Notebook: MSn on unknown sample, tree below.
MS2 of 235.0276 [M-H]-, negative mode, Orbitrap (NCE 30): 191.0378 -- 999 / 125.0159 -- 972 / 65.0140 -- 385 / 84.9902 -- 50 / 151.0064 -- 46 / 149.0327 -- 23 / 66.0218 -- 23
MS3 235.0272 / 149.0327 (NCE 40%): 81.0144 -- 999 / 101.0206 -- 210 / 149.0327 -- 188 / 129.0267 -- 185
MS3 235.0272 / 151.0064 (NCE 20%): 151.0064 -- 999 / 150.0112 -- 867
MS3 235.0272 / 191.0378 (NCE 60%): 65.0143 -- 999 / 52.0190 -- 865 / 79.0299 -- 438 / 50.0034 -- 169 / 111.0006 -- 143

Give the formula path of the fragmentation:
C11H8ClN2O2-, minus CO2 gives C10H8ClN2-
{"formula": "C11H9ClN2O2", "smiles": "O=C(O)c1cnn(Cc2ccc(Cl)cc2)c1"}
